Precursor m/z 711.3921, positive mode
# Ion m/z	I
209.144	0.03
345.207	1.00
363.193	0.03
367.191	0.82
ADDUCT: [2M+Na]+
FORMULA: C19H25FN4O
PRECURSOR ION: C38H50F2N8NaO2+
SMILES: Cc1ccc(C(C)NC(=O)N2CCC(Cn3cccn3)CC2)cc1F
NAME: N-[1-(3-fluoro-4-methylphenyl)ethyl]-4-[(1H-pyrazol-1-yl)methyl]piperidine-1-carboxamide
INSTRUMENT: Bruker timsTOF Pro 2
COLLISION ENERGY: 20 eV
CCS: 256.9
